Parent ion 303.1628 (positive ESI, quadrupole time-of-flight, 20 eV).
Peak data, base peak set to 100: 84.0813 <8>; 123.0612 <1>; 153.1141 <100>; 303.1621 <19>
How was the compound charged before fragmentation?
[M+H]+
Neutral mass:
302.1543
Formulas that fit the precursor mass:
C14H24FN2O2P (-1.4 ppm), C16H19FN4O (+4.1 ppm), C12H25ClF2N2O2 (-5.8 ppm), C13H25F3O2S (+9.2 ppm); 22 CHNOPSFCl formulas within 10 ppm
From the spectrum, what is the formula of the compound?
C16H19FN4O
Indicative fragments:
84.0813 = tetrahydropyridinium (piperidine type)
Identify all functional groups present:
amide, benzene ring, piperidine, aryl fluoride
Annotation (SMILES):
O=C(CCc1cccc(F)c1)N1CCCCC1c1nc[nH]n1
Compound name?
3-(3-fluorophenyl)-1-[2-(1H-1,2,4-triazol-3-yl)piperidin-1-yl]propan-1-one
